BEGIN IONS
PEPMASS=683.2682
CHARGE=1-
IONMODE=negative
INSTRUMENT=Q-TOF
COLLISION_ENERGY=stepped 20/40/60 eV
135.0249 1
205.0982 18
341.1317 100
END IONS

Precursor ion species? [2M-H]-
Formula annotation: C19H19FN2O3
Predicted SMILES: O=C(Cc1ccccc1F)N1CCN(C(=O)c2cccc(O)c2)CC1
